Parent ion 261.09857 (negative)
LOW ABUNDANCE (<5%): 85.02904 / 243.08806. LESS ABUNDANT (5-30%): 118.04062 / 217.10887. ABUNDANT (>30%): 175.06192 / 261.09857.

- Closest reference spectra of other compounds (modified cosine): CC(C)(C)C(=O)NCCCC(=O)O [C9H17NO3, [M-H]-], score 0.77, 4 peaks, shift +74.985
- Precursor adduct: [M-H]-
- Possible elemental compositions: C8H18F3N2O2P (+0.2 ppm), C7H15ClN8O (+0.4 ppm), C12H22O2S2 (-1.1 ppm), C7H14F4N4O2 (+2.1 ppm), C12H14N4O3 (-2.8 ppm); 9 CHNOPSFCl formulas within 5 ppm
- What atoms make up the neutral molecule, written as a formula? C12H14N4O3
- Major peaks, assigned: 217.10887 C11H13N4O-; 175.06192 C8H7N4O-; 118.04062 C6H4N3-
- Elucidated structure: CN(CCCC(=O)O)C(=O)c1ncnc2[nH]ccc12
- MS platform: Orbitrap ID-X
- Which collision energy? NCE 20%
